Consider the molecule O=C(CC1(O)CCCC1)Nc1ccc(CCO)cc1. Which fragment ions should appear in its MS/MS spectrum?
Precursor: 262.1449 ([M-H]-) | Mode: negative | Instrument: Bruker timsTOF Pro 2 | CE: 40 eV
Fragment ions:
S (> 30 %): 136.0772 | M (5–30 %): 118.0656 134.0608
CCS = 169.1
